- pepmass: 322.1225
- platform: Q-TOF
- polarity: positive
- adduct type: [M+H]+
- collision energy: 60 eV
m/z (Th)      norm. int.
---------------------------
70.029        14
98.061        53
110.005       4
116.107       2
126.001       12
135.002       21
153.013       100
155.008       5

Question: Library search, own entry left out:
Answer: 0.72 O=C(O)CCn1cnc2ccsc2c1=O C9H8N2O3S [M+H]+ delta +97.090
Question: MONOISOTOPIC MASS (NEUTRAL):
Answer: 321.1147
Question: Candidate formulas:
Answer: C9H18F3N3O6 (+1.4 ppm), C15H19N3O3S (+1.6 ppm), C14H21ClFNO4 (+2.8 ppm), C8H22ClFN5O3P (+6.0 ppm), C10H17F2N7OS (-9.7 ppm); 51 CHNOPSFCl formulas within 10 ppm
Question: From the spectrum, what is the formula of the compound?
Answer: C15H19N3O3S
Question: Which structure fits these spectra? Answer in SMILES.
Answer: CC1(C)COCCN1C(=O)CCn1cnc2sccc2c1=O
Question: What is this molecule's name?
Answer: 3-[3-(3,3-dimethylmorpholin-4-yl)-3-oxopropyl]-3H,4H-thieno[2,3-d]pyrimidin-4-one
